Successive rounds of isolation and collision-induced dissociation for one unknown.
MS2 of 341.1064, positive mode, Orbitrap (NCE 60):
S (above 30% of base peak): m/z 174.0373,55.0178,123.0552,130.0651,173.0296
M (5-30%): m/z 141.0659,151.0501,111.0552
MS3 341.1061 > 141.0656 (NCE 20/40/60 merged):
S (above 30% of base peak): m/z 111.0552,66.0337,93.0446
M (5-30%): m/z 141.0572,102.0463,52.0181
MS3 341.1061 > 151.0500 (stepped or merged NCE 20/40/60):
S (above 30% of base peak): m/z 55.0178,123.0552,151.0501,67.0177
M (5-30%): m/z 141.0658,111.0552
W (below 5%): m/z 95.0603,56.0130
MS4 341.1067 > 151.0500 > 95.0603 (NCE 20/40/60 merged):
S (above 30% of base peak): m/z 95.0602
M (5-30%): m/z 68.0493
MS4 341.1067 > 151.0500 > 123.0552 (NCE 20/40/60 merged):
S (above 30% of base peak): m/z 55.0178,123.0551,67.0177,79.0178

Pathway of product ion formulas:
C17H17N4O2S+ -(C10H10N2S)-> C7H7N2O2+ -(C2O2)-> C5H7N2+
C17H17N4O2S+ -(C10H10N2S)-> C7H7N2O2+ -(CO)-> C6H7N2O+
{"adduct": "[M+H]+", "formula": "C17H16N4O2S", "smiles": "Cc1cc(=O)n(CC(=O)NCc2cccnc2-c2cccs2)cn1"}
